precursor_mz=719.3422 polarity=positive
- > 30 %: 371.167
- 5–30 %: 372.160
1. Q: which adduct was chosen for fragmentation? [2M+Na]+
2. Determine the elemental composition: C15H23F3N4O2
3. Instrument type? Bruker timsTOF Pro 2
4. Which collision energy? stepped 20/40/60 eV
5. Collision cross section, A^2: 250.2
